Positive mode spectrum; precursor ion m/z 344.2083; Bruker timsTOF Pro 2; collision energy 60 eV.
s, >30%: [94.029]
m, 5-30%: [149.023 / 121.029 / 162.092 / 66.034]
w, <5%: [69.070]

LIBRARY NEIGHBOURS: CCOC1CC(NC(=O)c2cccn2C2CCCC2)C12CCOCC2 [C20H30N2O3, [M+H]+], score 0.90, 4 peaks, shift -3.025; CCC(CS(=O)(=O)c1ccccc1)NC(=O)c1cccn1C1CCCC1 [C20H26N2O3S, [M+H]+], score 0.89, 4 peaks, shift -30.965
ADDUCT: [M+H]+
NEUTRAL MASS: 343.2008
FORMULA: C18H25N5O2
SMILES: c1(C(=O)N2CCCC(O)(Cn3ccnn3)C2)cccn1C1CCCC1
